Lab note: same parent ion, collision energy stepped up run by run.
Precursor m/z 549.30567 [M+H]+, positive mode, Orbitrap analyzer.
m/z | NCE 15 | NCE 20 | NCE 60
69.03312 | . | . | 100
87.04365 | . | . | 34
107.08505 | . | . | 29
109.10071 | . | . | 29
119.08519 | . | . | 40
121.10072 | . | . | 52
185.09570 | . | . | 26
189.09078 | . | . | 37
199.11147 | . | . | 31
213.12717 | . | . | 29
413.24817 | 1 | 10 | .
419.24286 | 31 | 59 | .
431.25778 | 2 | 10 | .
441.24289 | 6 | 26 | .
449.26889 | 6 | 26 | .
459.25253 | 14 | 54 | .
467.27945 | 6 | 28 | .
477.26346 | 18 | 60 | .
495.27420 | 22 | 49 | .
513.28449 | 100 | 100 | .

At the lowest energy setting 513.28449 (C30H41O7+) is the base peak; at the highest, 69.03312 (C4H5O+) is.
FRAGMENTS	513.28449 C30H41O7+, 495.27420 C30H39O6+, 477.26346 C30H37O5+, 467.27945 C29H39O5+, 449.26889 C29H37O4+, 419.24286 C24H35O6+, 213.12717 C15H17O+, 199.11147 C14H15O+
FORMULA	C30H44O9
SMILES	CC(CC(=O)CC(C)(O)C1CC(=O)C2(C)C3=C(C(=O)C(O)C12C)C1(C)CCC(O)C(C)(C)C1CC3O)C(=O)O
NAME	20-Hydroxylganoderic acid G
REPORTED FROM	Ganoderma lucidum
